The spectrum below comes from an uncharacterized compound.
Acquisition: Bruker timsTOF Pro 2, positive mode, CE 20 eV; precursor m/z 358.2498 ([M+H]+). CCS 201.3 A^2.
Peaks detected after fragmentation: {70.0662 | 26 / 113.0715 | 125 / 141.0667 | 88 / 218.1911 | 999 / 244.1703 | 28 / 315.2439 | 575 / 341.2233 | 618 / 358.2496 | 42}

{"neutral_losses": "H3N (ammonia) to 341.2233, CHNO (isocyanic acid) to 315.2439", "formula": "C21H31N3O2", "groups": "amide, urea, benzene ring, piperidine, pyrrolidine", "smiles": "N1(C(=O)C2CCCN2C(N)=O)CCC(c2ccc(C(C)(C)C)cc2)CC1"}
